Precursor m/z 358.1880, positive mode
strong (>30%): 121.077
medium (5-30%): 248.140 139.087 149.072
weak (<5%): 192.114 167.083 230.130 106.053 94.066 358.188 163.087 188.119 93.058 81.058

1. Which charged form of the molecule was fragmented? [M+H]+
2. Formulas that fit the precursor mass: C13H26F3N5OS (-0.8 ppm), C18H23N5O3 (+1.8 ppm), C15H30ClF2N3S (-2.7 ppm), C15H33ClNO4P (-8.0 ppm); 46 CHNOPSFCl formulas within 10 ppm
3. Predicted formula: C18H23N5O3
4. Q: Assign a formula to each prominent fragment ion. 248.140 C13H18N3O2+; 149.072 C8H9N2O+; 139.087 C7H11N2O+; 121.077 C7H9N2+
5. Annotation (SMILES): n1c(C2CC2)noc1C1C(C)OCCN1C(=O)c1cc(N(C)C)ccn1
6. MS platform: Bruker timsTOF Pro 2
7. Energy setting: 40 eV
8. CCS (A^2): 186.1
